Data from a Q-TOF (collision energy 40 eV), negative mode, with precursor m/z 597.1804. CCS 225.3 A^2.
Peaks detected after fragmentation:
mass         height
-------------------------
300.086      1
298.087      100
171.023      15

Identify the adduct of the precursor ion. [2M-H]-
Empirical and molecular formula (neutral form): C12H17N3O4S
Any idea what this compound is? 1-{5H,6H,7H-pyrrolo[1,2-a]imidazole-3-sulfonyl}piperidine-2-carboxylic acid
Canonical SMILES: O=C(O)C1CCCCN1S(=O)(=O)c1cnc2n1CCC2
